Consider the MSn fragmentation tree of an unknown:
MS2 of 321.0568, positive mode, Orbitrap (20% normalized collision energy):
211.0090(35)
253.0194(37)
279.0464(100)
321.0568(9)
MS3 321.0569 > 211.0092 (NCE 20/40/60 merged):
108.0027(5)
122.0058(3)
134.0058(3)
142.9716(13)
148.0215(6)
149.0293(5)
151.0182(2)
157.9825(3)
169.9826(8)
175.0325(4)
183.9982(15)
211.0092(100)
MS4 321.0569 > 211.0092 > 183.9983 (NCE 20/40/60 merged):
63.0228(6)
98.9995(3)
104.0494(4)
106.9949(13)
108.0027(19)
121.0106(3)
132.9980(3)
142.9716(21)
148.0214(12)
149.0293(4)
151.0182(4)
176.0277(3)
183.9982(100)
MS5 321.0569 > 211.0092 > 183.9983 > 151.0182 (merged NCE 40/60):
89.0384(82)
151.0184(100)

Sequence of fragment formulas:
C14H14ClN4OS+ -(C5H6N2O)-> C9H8ClN2S+ -(CHN)-> C8H7ClNS+ -(HS)-> C8H6ClN+
{"adduct": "[M+H]+", "formula": "C14H13ClN4OS", "smiles": "CC(=O)N(CCn1cccn1)c1nc2c(Cl)cccc2s1"}
